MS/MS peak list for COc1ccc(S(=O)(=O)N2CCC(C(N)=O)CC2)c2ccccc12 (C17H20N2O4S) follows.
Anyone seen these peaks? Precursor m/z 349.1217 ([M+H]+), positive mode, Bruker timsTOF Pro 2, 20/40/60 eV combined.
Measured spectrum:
m/z (Th):
72.0809,82.0654,111.0920,114.0469,117.0702,127.0549,130.0419,142.0420,144.9610,145.0656,157.0656,163.0543,173.0606,191.0493,221.0276,223.0249,304.1008,332.0956,334.0952,349.1221
Intensity:
4,5,8,19,3,33,7,25,2,25,100,5,87,18,60,4,22,30,3,12
assignment:
C4H10N+,C5H8N+,C6H11N2+,C9H6+,C9H9+,C10H7+,-,C10H6O+,-,C10H9O+,C11H9O+,-,-,-,C11H9O3S+,-,C16H18NO3S+,C17H18NO4S+,-,C17H21N2O4S+
CCS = 174.8
